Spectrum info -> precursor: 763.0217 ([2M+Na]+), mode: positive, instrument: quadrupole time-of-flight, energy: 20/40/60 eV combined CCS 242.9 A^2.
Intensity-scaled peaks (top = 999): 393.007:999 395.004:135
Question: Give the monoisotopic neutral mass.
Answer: 370.0170
Question: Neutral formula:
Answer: C14H9F3N4OS2
